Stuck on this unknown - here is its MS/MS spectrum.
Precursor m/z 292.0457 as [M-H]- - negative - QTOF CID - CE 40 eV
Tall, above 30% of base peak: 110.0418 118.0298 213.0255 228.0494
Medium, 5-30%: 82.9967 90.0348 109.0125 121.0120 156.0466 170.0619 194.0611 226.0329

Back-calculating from [M-H]-, 292.0457 + 1.0073 yields a neutral mass of 293.0530 Da.
Taking C14H12FNO3S from the 50 candidates at 10 ppm (+2.7 ppm error, RDBE 9).
Breaking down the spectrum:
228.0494 C13H10NOS-, loss of CHFO2
213.0255 C12H7NOS-, loss of C2H4FO2
118.0298 C7H4NO-, loss of C7H7FO2S
110.0418 C6H5FN-, loss of C8H6O3S
90.0348 C6H4N-, loss of C8H7FO3S
Fragment-to-structure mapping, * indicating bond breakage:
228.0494 *c1ccc(*)c(NC(=O)C(C)c2ccsc2)c1
110.0418 *Nc1cc(*)ccc1F
It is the C14H12FNO3S compound drawn as CC(C(=O)Nc1cc(C(=O)O)ccc1F)c1ccsc1.
